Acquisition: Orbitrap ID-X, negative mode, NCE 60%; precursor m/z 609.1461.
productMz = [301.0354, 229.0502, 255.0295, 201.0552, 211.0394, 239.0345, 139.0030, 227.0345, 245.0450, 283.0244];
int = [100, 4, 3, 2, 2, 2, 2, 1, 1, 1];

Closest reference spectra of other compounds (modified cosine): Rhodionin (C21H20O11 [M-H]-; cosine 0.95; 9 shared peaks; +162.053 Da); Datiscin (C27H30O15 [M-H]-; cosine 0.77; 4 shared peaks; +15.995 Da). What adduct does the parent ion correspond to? [M-H]-. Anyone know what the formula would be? C27H30O16. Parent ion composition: C27H29O16-. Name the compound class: Flavonoids. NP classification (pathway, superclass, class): Shikimates and Phenylpropanoids > Flavonoids. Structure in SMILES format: CC1OC(Oc2cc(O)c3c(=O)c(O)c(-c4ccc(O)cc4)oc3c2O)C(O)C(OC2OC(CO)C(O)C(O)C2O)C1O. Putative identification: Rhodiosin. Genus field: Rhodiola.
